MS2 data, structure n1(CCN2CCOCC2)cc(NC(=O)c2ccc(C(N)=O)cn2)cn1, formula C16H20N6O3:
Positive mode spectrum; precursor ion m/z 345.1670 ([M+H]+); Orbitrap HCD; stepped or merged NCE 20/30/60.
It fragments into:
42.0337 6 C2H4N+
70.0648 21 C4H8N+
84.0805 8 C5H10N+
86.0961 2 C5H12N+
114.0910 100 C6H12NO+
345.1670 25 C16H21N6O3+
